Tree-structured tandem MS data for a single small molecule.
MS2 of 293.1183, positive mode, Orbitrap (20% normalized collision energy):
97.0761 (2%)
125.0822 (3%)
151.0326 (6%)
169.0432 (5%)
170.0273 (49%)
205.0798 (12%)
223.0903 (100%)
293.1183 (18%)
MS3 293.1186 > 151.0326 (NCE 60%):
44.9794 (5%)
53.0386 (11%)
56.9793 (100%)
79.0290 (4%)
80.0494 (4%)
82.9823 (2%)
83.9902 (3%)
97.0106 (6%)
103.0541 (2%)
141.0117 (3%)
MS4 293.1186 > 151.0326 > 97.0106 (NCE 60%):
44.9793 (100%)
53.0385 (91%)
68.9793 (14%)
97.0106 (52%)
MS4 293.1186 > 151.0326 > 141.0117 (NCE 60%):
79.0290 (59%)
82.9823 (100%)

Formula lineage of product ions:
C12H17N6OS+ -(C5H10N4O)-> C7H7N2S+ -(C2H2N2)-> C5H5S+
Adduct	[M+H]+
Formula	C12H16N6OS
Smiles	CC(C)C(NC(=O)c1csc(C2CC2)n1)c1nn[nH]n1
